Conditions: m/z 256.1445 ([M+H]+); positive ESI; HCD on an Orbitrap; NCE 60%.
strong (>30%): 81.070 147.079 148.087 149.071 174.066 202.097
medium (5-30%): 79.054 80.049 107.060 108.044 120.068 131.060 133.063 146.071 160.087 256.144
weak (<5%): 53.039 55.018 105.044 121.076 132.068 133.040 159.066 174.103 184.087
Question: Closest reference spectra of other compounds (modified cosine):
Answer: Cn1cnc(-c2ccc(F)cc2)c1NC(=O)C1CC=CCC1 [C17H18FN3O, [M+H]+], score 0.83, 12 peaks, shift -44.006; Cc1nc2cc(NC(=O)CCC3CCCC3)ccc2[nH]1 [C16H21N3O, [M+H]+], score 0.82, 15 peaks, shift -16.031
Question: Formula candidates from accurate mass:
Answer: C15H17N3O (+0.2 ppm), C7H19ClFN7 (-0.9 ppm), C7H21N5O3S (+2.8 ppm), C12H18FN3O2 (-4.2 ppm)
Question: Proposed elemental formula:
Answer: C15H17N3O
Question: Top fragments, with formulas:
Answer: 202.097 C11H12N3O+; 148.087 C8H10N3+; 147.079 C8H9N3+
Question: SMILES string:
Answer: Cc1nc2ccc(NC(=O)C3CC4CC4C3)cc2[nH]1
